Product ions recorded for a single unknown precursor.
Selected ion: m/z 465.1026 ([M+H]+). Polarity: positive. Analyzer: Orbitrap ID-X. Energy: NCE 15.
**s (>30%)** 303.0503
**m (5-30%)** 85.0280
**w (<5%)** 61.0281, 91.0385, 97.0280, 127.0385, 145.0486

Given [M+H]+, one obtains M = 465.1026 - 1.0073 = 464.0953 Da.
Exam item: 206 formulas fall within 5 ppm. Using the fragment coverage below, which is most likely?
C16H25N4O6PS2 0.0 ppm, 100%
C15H13FN10O7 +0.1 ppm, 100%
C21H20O12 -0.3 ppm, 99%
C17H16F4N4O7 -0.4 ppm, 100%
Result: C21H20O12 (-0.3 ppm, RDBE 12). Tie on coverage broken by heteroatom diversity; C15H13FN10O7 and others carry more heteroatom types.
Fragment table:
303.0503 C15H11O7+, loss of an anhydrohexose (C6H10O5)
97.0280 C5H5O2+, loss of C16H16O10
91.0385 C3H7O3+, loss of C18H14O9
85.0280 C4H5O2+, loss of C17H16O10
NP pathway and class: Shikimates and Phenylpropanoids / Flavonoids / Flavonols
Final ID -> c1c(-c2oc3cc(O)cc(O)c3c(=O)c2OC2OC(CO)C(O)C(O)C2O)ccc(O)c1O | C21H20O12
